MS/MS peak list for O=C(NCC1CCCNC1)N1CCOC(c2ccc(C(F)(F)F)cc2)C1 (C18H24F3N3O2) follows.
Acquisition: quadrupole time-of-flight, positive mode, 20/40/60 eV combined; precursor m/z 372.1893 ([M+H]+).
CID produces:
141.1031 999 C7H13N2O+
372.1899 370 C18H25F3N3O2+
96.0817 76 C6H10N+
98.0974 57 C6H12N+
232.0952 35 C11H13F3NO+
